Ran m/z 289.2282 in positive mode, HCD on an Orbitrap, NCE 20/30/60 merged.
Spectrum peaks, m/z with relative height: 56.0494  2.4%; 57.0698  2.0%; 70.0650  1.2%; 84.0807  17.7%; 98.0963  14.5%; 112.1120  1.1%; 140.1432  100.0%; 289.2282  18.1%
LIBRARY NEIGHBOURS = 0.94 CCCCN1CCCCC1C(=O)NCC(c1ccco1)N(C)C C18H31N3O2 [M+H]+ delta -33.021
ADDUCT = [M+H]+
CANDIDATE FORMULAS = C15H29FN2O2 (-1.3 ppm), C18H28N2O (+2.6 ppm), C17H33ClO (-3.7 ppm); 4 CHNOPSFCl formulas within 5 ppm
FORMULA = C18H28N2O
DIAGNOSTIC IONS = 84.0807 = tetrahydropyridinium (piperidine type), 57.0698 = butyl cation
SMILES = CCCCN1CCCCC1C(=O)Nc1c(C)cccc1C
NAME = Levobupivacaine
